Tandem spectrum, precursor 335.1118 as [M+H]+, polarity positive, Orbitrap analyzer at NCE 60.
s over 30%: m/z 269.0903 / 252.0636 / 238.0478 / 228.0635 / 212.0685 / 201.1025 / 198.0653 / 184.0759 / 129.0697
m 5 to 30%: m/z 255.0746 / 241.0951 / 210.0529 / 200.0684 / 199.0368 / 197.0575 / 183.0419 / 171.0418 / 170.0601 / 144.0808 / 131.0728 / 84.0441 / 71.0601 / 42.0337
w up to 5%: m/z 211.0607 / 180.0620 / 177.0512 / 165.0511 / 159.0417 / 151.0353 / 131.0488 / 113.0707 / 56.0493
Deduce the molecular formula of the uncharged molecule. C16H13F3N4O. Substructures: nitrile, benzene ring, pyrazole, trifluoromethyl. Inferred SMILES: Cc1nn(C)c2c1C(c1ccc(C(F)(F)F)cc1)C(C#N)=C(N)O2. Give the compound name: BQU57.
